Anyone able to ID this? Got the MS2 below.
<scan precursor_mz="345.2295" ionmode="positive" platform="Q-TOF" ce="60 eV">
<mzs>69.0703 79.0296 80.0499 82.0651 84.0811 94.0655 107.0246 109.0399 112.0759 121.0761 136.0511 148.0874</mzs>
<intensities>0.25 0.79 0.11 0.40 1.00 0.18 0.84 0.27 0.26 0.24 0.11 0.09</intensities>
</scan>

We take [M+H]+, so the intact neutral weighs 345.2295 - 1.0073 = 344.2222 Da.
Formula: C19H28N4O2, +2.9 ppm, RDBE 8 (one of 22 candidates at 10 ppm).
Diagnostic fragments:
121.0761 C7H9N2+, loss of C12H20N2O2
112.0759 C6H10NO+, loss of C13H19N3O
109.0399 C5H5N2O+, loss of C14H24N2O
107.0246 C5H3N2O+, loss of C14H26N2O
94.0655 C6H8N+, loss of C13H21N3O2
84.0811 C5H10N+, loss of C14H19N3O2; tetrahydropyridinium (piperidine type)
82.0651 C5H8N+, loss of C14H21N3O2
79.0296 C4H3N2+, loss of C15H26N2O2
69.0703 C5H9+, loss of C14H20N4O2
The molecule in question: 1-(4-cyano-2-methyl-1,3-oxazol-5-yl)-N-(4-methylcycloheptyl)piperidine-4-carboxamide (C19H28N4O2), SMILES Cc1nc(C#N)c(N2CCC(C(=O)NC3CCCC(C)CC3)CC2)o1.
